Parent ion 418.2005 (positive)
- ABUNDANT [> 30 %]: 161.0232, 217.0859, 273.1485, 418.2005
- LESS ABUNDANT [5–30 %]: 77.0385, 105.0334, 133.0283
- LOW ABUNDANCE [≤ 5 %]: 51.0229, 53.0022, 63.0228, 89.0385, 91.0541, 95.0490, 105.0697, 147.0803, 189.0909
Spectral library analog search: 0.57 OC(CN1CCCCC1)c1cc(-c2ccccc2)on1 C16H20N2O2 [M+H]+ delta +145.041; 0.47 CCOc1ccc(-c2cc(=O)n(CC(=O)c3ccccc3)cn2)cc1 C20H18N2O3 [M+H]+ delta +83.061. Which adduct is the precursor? [M+H]+. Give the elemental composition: C26H27NO4. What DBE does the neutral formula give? 14. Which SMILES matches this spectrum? CC1(C)CC(=O)C2=C(C1)OC1=C(C(=O)CC(C)(C)C1)C2c1cc2ccccc2[nH]c1=O. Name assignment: 3,3,6,6-tetramethyl-9-(2-oxo-1,2-dihydro-3-quinolinyl)-3,4,5,6,7,9-hexahydro-1H-xanthene-1,8(2H)-dione. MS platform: Orbitrap ID-X, MSn scans merged into one pseudo-MS2. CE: NCE 20/30/40/60 merged.
